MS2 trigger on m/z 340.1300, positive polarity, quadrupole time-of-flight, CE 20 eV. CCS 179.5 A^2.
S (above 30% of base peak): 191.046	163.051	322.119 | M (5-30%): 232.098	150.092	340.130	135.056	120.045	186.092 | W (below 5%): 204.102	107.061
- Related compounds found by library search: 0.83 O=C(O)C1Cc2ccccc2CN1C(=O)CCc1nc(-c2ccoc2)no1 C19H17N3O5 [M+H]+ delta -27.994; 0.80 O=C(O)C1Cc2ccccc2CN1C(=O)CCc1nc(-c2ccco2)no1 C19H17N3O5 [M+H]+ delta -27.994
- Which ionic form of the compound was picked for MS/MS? [M+H]+
- Monoisotopic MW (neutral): 339.1219
- Chemical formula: C18H17N3O4
- Fragment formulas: 322.119 C18H16N3O3+; 191.046 C9H7N2O3+; 186.092 C12H12NO+; 163.051 C8H7N2O2+; 150.092 C9H12NO+; 135.056 C7H7N2O+; 120.045 C7H6NO+
- Which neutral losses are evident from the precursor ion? H2O (water) to 322.119
- Report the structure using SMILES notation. O=C(CCc1nc(-c2ccoc2)no1)N1CCCc2cccc(O)c21
- What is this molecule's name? 3-[3-(furan-3-yl)-1,2,4-oxadiazol-5-yl]-1-(8-hydroxy-1,2,3,4-tetrahydroquinolin-1-yl)propan-1-one
